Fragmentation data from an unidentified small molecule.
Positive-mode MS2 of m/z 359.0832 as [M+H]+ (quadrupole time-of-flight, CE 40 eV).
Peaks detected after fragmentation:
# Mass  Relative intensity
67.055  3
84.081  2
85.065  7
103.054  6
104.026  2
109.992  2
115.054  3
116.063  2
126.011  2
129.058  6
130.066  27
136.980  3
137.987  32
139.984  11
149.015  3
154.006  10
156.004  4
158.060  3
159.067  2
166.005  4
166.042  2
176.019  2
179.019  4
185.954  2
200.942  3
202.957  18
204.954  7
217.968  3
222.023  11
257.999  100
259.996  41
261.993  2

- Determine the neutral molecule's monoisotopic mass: 358.0754
- What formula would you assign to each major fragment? 257.999 C10H9ClNO3S+; 222.023 C10H8NO3S+; 202.957 C7H4ClO3S+
- To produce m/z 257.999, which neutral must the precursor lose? C5H11NO
- Elemental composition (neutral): C15H19ClN2O4S
- Hydrogen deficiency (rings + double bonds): 7
- What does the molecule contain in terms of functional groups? amide; sulfonamide; benzene ring; aryl chloride
- Predicted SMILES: O=C(NCC1CCCO1)c1ccc(Cl)c(S(=O)(=O)NC2CC2)c1
